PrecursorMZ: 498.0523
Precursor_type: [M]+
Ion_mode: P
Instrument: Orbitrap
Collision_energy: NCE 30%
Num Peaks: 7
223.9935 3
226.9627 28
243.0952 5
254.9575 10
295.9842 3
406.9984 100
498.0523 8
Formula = C24H21ClN3OS3+
Fragments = 406.9984 C17H14ClN3OS3+
Smiles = CCn1c(=Cc2scc[n+]2Cc2ccccc2)sc(=C2Sc3cc(Cl)ccc3N2C)c1=O
